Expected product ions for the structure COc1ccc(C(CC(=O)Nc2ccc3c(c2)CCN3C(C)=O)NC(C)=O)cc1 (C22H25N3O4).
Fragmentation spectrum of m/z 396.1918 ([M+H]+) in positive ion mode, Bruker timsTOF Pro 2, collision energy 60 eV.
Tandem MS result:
79.0543;7|103.0542;7|105.0702;16|109.0650;7|119.0735;12|120.0577;23|133.0766;100|135.0809;19|136.0767;29|161.0680;26|169.0761;15|187.0869;19
